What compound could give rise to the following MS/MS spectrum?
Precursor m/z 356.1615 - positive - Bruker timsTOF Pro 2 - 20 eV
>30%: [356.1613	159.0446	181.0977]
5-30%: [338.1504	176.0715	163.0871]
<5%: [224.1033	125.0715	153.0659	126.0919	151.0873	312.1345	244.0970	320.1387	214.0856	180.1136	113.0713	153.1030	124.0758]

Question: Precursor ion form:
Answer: [M+H]+
Question: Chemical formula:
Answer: C19H21N3O4
Question: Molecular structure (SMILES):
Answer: CCn1cc(OC2COCC2NC(=O)c2oc3ccccc3c2C)cn1
Question: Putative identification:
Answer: N-[(3S,4S)-4-[(1-ethyl-1H-pyrazol-4-yl)oxy]oxolan-3-yl]-3-methyl-1-benzofuran-2-carboxamide
